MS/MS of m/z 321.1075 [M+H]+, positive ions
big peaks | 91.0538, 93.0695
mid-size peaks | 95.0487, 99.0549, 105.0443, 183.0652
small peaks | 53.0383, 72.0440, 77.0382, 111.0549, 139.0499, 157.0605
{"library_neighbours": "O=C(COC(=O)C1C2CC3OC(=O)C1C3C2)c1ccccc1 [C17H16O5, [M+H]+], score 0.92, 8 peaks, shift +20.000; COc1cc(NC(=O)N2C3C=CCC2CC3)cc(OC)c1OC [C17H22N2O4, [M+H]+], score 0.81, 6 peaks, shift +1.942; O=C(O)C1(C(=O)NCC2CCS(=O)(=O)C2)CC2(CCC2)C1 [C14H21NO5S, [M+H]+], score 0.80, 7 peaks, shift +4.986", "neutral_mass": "320.1008", "candidate_formulas": "C11H20F4N2S2 (-0.6 ppm), C15H16N2O6 (-1.9 ppm), C15H19ClF2O3 (+3.6 ppm); 33 CHNOPSFCl formulas within 5 ppm", "formula": "C15H16N2O6", "precursor_ion": "C15H17N2O6+", "fragments": "95.0487 C6H7O+, 93.0695 C7H9+, 91.0538 C7H7+", "smiles": "Cc1cc(NC(=O)COC(=O)C2C3CC4OC(=O)C2C4C3)no1", "instrument": "Orbitrap ID-X", "collision_energy": "NCE 60"}
